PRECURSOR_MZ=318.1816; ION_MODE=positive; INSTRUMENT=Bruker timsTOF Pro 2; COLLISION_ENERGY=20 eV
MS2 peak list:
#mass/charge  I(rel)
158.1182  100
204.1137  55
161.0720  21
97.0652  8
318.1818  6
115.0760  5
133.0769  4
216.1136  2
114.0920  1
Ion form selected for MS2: [M+H]+. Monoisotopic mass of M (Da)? 317.1739. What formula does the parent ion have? C17H24N3O3+. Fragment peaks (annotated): 204.1137 C11H14N3O+; 161.0720 C9H9N2O+; 158.1182 C8H16NO2+; 115.0760 C6H11O2+; 97.0652 C6H9O+. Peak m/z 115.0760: C6H11O2+. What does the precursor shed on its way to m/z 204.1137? C6H10O2. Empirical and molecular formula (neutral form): C17H23N3O3. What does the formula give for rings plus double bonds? 8. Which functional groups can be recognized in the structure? alcohol, tertiary amine, benzene ring. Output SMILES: Cc1cccc(-c2noc(CN(C)C3(CO)CCOCC3)n2)c1.
